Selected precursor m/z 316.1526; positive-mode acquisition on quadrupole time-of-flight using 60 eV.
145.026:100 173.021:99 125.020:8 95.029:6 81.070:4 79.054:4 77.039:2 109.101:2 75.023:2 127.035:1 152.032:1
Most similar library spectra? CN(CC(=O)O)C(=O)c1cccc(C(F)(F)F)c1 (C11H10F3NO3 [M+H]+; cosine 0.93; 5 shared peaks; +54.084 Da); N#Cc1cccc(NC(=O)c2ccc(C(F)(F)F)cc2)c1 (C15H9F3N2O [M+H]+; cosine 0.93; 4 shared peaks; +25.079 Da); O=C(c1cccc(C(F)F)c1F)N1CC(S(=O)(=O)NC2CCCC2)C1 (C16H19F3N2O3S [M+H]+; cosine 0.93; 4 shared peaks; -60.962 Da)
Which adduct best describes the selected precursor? [M+H]+
Possible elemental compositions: C13H21F4NO3 (-1.4 ppm), C16H20F3NO2 (+2.3 ppm), C18H21NO4 (-5.5 ppm); 38 CHNOPSFCl formulas within 10 ppm
Provide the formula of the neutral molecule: C16H20F3NO2
Fragmentation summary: 173.021 C8H4F3O+; 145.026 C7H4F3+; 125.020 C7H3F2+; 95.029 C6H4F+; 81.070 C6H9+
Best-matching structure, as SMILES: O=C(NCC1CCCC(CO)C1)c1cccc(C(F)F)c1F
